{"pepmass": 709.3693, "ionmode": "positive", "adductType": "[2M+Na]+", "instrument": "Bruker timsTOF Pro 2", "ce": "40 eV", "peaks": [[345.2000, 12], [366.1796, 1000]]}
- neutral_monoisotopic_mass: 343.1896
- Molecular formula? C19H25N3O3
- Assign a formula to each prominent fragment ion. 366.1796 C19H25N3NaO3+
